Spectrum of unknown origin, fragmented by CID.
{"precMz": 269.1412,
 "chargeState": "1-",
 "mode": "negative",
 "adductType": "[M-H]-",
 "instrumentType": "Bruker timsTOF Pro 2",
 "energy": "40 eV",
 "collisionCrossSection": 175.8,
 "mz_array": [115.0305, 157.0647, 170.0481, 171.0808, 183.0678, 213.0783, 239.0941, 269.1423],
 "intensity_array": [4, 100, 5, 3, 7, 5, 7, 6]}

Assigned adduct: [M-H]-. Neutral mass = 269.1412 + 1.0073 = 270.1485 Da.
16 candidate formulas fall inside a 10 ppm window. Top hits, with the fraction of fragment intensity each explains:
C15H18N4O +1.5 ppm, 100%
C7H22N6O3S +3.9 ppm, 97%
C10H18F4N4 +6.4 ppm, 92%
C14H22O5 +6.5 ppm, 15%
C8H15FN10 +7.2 ppm, 97%
C15H18N4O explains the most fragment signal, so it is taken as the formula (+1.5 ppm, 9 rings plus double bonds).
Proposed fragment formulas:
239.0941 C13H11N4O-, loss of C2H6
213.0783 C11H9N4O-, loss of C4H8
183.0678 C10H7N4-, loss of C5H10O
170.0481 C10H6N2O-, loss of C5H11N2
157.0647 C11H9O-, loss of C4H8N4
Cleaved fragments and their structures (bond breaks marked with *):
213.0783 *C(*)NC(=O)c1ccc(-c2nnc(C)[nH]2)cc1
In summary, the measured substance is Cc1nnc(-c2ccc(C(=O)NC3CC3(C)C)cc2)[nH]1, of composition C15H18N4O.
